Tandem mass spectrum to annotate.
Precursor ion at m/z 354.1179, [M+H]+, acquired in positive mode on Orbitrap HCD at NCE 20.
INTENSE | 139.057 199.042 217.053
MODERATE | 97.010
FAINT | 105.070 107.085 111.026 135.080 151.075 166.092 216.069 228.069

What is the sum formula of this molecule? C17H23NO3S2. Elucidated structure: COc1cc(C)c(C)cc1S(=O)(=O)NCC(C)(C)c1ccsc1.
